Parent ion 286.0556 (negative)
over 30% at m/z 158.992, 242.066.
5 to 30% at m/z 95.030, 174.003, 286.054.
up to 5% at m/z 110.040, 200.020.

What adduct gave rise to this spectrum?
[M-H]-
Candidate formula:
C12H14FNO4S
Ion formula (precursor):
C12H13FNO4S-
What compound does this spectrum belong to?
1-(4-fluorobenzenesulfonyl)piperidine-3-carboxylic acid
Compound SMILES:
O=C(O)C1CCCN(S(=O)(=O)c2ccc(F)cc2)C1
MS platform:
Bruker timsTOF Pro 2
Collision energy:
stepped 20/40/60 eV
CCS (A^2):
168.4
